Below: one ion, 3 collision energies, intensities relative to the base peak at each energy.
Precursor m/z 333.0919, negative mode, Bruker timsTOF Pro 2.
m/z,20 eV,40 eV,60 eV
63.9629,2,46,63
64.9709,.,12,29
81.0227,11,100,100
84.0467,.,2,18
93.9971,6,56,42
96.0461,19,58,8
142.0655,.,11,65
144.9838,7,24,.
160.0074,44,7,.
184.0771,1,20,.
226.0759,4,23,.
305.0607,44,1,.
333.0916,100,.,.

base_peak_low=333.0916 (C16H17N2O4S-); base_peak_high=81.0227 (C4H3NO-)
Adduct	[M-H]-
Formula	C16H18N2O4S
Smiles	CNS(=O)(=O)c1ccc(C(=O)NC2(c3ccccc3)CCC2)o1
